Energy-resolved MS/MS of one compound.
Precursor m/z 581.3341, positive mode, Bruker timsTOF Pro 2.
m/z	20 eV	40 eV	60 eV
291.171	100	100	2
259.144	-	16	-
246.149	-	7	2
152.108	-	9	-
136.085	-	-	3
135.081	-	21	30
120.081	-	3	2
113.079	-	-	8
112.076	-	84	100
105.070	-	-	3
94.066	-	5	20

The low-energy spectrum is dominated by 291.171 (C16H23N2O3+), the high-energy spectrum by 112.076 (C6H10NO+).
Adduct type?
[2M+H]+
Annotate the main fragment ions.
291.171 C16H23N2O3+, 259.144 C15H19N2O2+, 135.081 C9H11O+, 112.076 C6H10NO+, 94.066 C6H8N+
Neutral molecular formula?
C16H22N2O3
Proposed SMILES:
COCc1ccc(CNC(=O)C2CC3OCCC3N2)cc1
